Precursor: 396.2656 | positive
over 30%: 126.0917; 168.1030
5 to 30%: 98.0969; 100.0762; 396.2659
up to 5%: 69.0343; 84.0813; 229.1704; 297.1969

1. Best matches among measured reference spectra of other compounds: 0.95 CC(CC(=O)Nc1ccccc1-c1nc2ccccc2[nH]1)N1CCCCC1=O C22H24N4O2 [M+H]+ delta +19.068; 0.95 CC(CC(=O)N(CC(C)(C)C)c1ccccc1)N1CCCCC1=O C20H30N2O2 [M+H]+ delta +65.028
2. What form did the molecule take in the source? [M+H]+
3. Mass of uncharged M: 395.2573
4. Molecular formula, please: C24H33N3O2
5. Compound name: 1-{4-[4-(7-ethyl-1H-indol-3-yl)piperidin-1-yl]-4-oxobutan-2-yl}piperidin-2-one
6. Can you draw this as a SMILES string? CCc1cccc2c(C3CCN(C(=O)CC(C)N4CCCCC4=O)CC3)c[nH]c12
7. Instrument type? Bruker timsTOF Pro 2
8. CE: stepped 20/40/60 eV
9. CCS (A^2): 208.8
